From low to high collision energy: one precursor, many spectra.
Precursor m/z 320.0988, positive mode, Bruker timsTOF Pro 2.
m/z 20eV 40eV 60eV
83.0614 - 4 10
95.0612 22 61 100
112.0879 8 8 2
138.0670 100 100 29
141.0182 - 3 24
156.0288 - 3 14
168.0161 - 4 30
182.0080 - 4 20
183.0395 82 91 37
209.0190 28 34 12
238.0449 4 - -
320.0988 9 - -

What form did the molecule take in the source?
[M+H]+
Main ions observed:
209.0190 C9H6FN2OS+, 183.0395 C8H8FN2S+, 168.0161 C7H5FN2S+, 138.0670 C6H8N3O+, 83.0614 C4H7N2+
Provide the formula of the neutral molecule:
C14H14FN5OS
Structure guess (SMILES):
Cc1cc2sc(NC(=O)NCc3ccnn3C)nc2cc1F
